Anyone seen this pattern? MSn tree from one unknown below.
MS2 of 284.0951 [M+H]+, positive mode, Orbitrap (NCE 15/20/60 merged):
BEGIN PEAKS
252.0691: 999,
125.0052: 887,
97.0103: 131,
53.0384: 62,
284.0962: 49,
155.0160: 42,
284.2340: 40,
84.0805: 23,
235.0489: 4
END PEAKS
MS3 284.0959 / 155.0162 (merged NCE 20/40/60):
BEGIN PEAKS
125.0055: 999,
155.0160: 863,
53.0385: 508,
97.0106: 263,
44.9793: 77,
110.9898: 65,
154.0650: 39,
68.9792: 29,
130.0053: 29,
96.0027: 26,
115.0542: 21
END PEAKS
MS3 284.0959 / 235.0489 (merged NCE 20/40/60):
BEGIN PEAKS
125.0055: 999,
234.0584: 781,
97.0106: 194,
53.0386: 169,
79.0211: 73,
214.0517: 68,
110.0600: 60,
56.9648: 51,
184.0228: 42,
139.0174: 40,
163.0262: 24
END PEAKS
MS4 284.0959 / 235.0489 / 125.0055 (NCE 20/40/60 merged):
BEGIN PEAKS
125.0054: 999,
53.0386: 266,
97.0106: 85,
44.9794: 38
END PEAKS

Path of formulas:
C13H18NO4S+, minus C6H11NO2 gives C7H7O2S+
Which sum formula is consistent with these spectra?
C13H17NO4S
Output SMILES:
COCc1ccsc1C(=O)N1CCCC(C(=O)O)C1
